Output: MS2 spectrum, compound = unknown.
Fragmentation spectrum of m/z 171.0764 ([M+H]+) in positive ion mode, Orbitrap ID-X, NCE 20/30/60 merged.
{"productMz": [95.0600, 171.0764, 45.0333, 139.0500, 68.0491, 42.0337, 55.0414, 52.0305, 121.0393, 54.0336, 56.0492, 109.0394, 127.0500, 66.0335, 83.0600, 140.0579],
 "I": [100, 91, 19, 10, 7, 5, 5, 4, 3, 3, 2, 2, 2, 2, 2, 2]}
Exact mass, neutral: 170.0691
Calculated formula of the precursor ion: C7H11N2O3+
Which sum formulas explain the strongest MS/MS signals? 139.0500 C6H7N2O2+; 121.0393 C6H5N2O+; 95.0600 C5H7N2+; 45.0333 C2H5O+
Formula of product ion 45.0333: C2H5O+
Observed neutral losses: CH4O (methanol) to 139.0500
Q: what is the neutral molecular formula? C7H10N2O3
Calc. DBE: 4
Key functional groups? carboxylic acid, methoxy, pyrazole
Enter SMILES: O=C(O)c1cn(C)nc1COC
